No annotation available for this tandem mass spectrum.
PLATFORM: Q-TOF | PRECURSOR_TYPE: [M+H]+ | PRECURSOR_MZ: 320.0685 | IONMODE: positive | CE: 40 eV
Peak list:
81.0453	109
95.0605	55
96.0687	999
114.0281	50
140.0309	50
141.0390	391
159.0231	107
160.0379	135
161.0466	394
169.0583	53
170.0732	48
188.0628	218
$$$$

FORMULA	C12H12F3N3O2S
SMILES	CCn1cc(S(=O)(=O)Nc2ccccc2C(F)(F)F)cn1
